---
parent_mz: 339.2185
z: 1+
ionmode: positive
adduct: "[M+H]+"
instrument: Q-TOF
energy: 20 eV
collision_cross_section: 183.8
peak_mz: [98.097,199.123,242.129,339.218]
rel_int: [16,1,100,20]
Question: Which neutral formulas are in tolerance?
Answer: C20H26N4O (+1.7 ppm), C12H30N6O3S (+3.6 ppm), C17H32F2O2S (+6.3 ppm), C16H32ClFN2O2 (-7.1 ppm); 25 CHNOPSFCl formulas within 10 ppm
Question: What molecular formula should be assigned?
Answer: C20H26N4O
Question: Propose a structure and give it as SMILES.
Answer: O=C(NCc1nccn1CCCc1ccccc1)N1CC2CCC1C2
